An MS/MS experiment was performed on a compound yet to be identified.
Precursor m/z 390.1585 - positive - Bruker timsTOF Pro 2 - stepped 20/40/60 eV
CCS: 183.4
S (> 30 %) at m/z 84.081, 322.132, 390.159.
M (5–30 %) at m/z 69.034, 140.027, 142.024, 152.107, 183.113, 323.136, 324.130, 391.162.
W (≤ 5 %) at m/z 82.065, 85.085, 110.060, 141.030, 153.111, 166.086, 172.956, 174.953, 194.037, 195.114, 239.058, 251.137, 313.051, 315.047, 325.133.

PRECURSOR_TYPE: [M+H]+
Label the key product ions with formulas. 322.132 C16H21ClN3O2+; 183.113 C9H15N2O2+; 152.107 C9H14NO+; 140.027 C7H7ClN+; 84.081 C5H10N+; 69.034 C4H5O+
Determine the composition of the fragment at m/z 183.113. C9H15N2O2+
Loss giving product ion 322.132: C4H4O
Best-fit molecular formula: C20H24ClN3O3
Which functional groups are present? amide; lactam; benzene ring; piperidine; aryl chloride
Please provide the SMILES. C1C(=O)N(c2cccc(Cl)c2)CC1C(=O)NC1CCN(C(=O)C2CC2)CC1
